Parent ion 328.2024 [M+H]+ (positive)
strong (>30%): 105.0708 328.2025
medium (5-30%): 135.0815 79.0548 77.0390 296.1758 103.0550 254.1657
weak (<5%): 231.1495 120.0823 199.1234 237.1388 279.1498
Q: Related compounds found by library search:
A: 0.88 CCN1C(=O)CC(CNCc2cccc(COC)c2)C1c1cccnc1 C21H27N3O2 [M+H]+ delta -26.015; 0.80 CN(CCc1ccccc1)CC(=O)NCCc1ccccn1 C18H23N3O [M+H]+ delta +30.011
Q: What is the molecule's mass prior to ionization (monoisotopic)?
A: 327.1947
Q: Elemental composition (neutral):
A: C19H25N3O2
Q: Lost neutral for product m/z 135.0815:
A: C10H15N3O
Q: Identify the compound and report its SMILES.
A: COCc1cccc(Cn2nc(C)c(C3CCCC(=O)N3)c2C)c1
Q: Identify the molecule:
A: 6-(1-{[3-(methoxymethyl)phenyl]methyl}-3,5-dimethyl-1H-pyrazol-4-yl)piperidin-2-one
Q: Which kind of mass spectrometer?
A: Bruker timsTOF Pro 2
Q: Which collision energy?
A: stepped 20/40/60 eV
Q: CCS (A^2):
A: 186.5
